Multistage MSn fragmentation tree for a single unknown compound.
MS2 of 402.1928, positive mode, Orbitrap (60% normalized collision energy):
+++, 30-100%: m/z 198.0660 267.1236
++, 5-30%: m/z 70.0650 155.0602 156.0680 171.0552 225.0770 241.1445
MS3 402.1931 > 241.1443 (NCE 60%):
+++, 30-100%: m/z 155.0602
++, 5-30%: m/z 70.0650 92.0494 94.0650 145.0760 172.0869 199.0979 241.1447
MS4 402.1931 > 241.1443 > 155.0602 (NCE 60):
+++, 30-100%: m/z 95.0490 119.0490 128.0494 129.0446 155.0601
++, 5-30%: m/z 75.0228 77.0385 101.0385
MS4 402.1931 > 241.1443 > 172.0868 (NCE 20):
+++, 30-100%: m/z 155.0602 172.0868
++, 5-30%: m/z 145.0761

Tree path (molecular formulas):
C23H24N5O2+ -(C9H7NO2)-> C14H17N4+ -(C4H10N2)-> C10H7N2+
C23H24N5O2+ -(C9H7NO2)-> C14H17N4+ -(C4H7N)-> C10H10N3+
Give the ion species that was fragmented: [M+H]+
Top-ranked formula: C23H23N5O2
Which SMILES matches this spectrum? CC(=O)c1cccc(NC(=O)Nc2cccc(-c3ccc(N4CCCC4)nn3)c2)c1
Proposed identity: 3-(3-ACETYLPHENYL)-1-{3-[6-(PYRROLIDIN-1-YL)PYRIDAZIN-3-YL]PHENYL}UREA
